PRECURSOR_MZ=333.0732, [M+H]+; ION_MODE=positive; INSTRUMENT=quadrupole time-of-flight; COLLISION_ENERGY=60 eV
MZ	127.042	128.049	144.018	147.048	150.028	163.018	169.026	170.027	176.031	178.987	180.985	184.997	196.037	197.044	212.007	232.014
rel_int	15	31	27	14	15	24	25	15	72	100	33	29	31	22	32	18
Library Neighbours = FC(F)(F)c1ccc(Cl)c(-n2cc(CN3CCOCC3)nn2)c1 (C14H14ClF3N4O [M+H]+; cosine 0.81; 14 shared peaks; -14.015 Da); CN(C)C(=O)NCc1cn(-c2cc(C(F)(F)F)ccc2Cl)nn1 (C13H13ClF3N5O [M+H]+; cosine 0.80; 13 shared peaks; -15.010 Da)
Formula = C13H12ClF3N4O
Fragments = 178.987 C7H3ClF3+
Smiles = CC(=O)N(C)Cc1cn(-c2cc(C(F)(F)F)ccc2Cl)nn1
